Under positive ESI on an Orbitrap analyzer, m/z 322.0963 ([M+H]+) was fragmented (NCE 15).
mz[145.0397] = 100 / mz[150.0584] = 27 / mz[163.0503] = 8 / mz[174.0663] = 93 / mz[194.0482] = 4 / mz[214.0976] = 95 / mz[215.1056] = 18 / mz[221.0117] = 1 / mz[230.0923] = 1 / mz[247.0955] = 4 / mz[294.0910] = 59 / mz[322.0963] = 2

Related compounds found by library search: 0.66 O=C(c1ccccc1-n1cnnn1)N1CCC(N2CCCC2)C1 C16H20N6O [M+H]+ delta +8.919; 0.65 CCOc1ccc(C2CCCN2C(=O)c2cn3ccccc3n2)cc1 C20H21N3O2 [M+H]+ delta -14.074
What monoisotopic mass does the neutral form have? 321.0896
Formula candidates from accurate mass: C13H15N5O3S (-1.7 ppm), C13H21ClNO4P (-2.0 ppm), C7H18Cl2FN7O2 (+2.2 ppm); 30 CHNOPSFCl formulas within 5 ppm
Which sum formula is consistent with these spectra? C13H15N5O3S
Fragment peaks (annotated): 150.0584 C5H12NO2S+
Give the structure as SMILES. CS(=O)(=O)C1CCN(C(=O)c2ccccc2-n2cnnn2)C1
